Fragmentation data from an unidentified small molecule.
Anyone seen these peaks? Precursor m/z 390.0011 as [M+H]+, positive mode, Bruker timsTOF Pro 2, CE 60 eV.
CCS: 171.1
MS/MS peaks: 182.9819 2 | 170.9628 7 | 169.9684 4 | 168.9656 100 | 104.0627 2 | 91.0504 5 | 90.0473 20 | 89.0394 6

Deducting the [M+H]+ adduct from the precursor gives 390.0011 - 1.0073 = 388.9938 Da.
Elemental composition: C14H16BrNO5S, +1.5 ppm, RDBE 7.
Peak-by-peak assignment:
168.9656 C7H6Br+, loss of C7H11NO5S
90.0473 C7H6+, loss of C7H11BrNO5S
89.0394 C7H5+, loss of C7H12BrNO5S
This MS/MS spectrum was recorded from O=C(O)C1CCN(C(=O)CS(=O)(=O)Cc2ccc(Br)cc2)C1, which has the formula C14H16BrNO5S.
